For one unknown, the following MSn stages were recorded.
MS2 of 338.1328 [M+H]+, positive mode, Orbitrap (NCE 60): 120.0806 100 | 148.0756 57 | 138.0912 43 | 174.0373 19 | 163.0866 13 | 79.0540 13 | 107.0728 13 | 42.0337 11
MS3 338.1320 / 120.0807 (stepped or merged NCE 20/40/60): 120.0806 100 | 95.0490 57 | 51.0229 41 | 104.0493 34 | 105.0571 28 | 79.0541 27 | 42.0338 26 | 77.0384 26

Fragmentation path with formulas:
C19H20N3OS+, minus C11H10N2OS gives C8H10N+
From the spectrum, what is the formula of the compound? C19H19N3OS
Report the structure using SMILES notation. CN(C)c1cccc(C(=O)NCc2cncc(-c3cccs3)c2)c1
